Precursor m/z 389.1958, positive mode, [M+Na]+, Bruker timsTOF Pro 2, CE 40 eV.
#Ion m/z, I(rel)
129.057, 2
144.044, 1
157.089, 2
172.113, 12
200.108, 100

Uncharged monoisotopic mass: 366.2056. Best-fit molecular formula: C21H26N4O2. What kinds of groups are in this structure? amide, benzene ring, indole, piperidine. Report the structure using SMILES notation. Cc1nc(C2CCCCN2C(=O)c2cccc3c2ccn3CC(C)C)no1.
